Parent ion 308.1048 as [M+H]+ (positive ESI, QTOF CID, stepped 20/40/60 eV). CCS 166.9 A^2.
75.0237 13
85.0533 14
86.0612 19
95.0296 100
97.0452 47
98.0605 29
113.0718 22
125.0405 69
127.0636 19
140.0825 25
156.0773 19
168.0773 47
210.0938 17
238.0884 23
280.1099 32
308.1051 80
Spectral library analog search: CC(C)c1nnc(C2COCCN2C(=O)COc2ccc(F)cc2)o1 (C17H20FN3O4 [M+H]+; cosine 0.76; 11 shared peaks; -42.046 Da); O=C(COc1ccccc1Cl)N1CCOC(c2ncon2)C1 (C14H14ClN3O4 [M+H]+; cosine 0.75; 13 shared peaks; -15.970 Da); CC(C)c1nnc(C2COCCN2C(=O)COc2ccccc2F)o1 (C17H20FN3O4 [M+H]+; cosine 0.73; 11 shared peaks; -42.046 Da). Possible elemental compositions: C14H14FN3O4 (+2.2 ppm), C15H15F2N3S (+6.7 ppm), C9H20F2NO6P (-6.9 ppm), C9H12F3N7O2 (-9.6 ppm); 46 CHNOPSFCl formulas within 10 ppm. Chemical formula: C14H14FN3O4. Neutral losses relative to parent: CO (carbon monoxide) to 280.1099. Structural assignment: O=C(COc1ccc(F)cc1)N1CCOC(c2ncon2)C1.
